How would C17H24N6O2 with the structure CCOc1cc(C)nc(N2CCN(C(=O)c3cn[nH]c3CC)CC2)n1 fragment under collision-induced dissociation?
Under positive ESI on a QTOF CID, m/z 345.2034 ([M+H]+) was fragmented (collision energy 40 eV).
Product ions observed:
95.061[4] [C5H7N2+] 123.056[100] [C6H7N2O+] 152.083[18] [C7H10N3O+] 180.114[9] [C9H14N3O+] 195.125[4] [C9H15N4O+] 223.156[15] [C11H19N4O+]
Ion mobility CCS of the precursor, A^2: 183.4
